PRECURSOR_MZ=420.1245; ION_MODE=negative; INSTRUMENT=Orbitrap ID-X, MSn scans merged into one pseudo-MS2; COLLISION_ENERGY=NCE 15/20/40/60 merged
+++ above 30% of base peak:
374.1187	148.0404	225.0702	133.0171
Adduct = [M+HCOO]-
Candidate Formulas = C13H24F3N3O2S2 (+0.2 ppm), C17H19FN5O2P (+0.7 ppm), C16H26NO5PS (-1.7 ppm), C18H21N3O4S (+2.7 ppm); 52 CHNOPSFCl formulas within 5 ppm
Formula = C18H21N3O4S
Neutral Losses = CH2O2 (formic acid from the adduct) to 374.1187
Smiles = CCNS(=O)(=O)c1ccc2c(c1)N(C(=O)Cc1ccc(OC)cn1)CC2
